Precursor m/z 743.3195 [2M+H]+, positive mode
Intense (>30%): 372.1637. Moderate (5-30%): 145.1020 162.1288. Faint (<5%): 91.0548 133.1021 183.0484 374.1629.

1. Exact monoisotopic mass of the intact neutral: 371.1555
2. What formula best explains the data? C21H25NO3S
3. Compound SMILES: CCC1Cc2ccccc2CN1C(=O)Cc1cccc(S(=O)(=O)CC)c1
4. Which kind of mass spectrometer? Bruker timsTOF Pro 2
5. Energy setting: stepped 20/40/60 eV
6. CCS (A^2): 260.0
